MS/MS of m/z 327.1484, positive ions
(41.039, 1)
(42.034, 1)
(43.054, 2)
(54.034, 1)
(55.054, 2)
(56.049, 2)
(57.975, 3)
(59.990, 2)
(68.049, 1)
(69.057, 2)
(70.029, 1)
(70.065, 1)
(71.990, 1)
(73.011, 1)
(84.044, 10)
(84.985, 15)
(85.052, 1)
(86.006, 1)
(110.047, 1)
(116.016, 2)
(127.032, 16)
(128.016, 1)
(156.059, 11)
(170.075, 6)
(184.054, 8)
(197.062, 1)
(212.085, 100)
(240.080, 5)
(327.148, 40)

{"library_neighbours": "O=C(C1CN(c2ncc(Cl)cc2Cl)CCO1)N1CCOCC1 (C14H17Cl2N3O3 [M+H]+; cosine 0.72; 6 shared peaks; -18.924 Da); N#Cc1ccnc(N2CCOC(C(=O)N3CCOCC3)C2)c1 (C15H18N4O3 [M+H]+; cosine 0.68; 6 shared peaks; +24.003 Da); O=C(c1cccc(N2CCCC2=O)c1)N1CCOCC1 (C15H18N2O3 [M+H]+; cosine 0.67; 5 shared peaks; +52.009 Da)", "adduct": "[M+H]+", "formula": "C14H22N4O3S", "precursor_ion": "C14H23N4O3S+", "smiles": "CC(C)c1nnc(N2CCOC(C(=O)N3CCOCC3)C2)s1", "instrument": "Orbitrap ID-X, MSn scans merged into one pseudo-MS2", "collision_energy": "stepped or merged NCE 20/40/45/60"}
